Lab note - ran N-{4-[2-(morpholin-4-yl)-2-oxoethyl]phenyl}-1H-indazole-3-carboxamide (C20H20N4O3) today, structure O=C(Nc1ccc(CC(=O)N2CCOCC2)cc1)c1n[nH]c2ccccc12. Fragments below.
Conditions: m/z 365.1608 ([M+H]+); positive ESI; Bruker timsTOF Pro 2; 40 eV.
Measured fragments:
abundant, >30%: [145.0404 [C8H5N2O+]]
less abundant, 5-30%: [106.0656 [C7H8N+] / 88.0768 [C4H10NO+] / 221.1299 [C12H17N2O2+]]
low abundance, <5%: [117.0453 [C7H5N2+] / 90.0346 [C6H4N+]]
Ion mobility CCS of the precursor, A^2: 197.6
